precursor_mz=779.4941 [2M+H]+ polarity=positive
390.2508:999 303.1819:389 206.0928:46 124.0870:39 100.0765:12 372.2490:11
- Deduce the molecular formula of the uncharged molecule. C20H31N5O3
- List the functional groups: amide, lactam, tertiary amine, piperidine, morpholine, imidazole
- Best-matching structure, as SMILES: CN1C(=O)CC(C(=O)N2CCC(C)(N3CCOCC3)CC2)C1c1nccn1C
- MS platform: Bruker timsTOF Pro 2
- Energy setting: 20/40/60 eV combined
- Collision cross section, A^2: 284.3
